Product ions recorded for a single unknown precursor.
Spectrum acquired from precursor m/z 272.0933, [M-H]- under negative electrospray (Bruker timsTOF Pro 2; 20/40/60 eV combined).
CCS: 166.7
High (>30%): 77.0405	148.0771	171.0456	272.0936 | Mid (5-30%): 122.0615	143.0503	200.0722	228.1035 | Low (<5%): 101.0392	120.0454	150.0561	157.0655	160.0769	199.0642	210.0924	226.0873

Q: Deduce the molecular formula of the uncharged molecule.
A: C15H15NO4
Q: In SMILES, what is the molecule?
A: c1cocc1CN(CC)C(=O)c1cccc(C(=O)O)c1
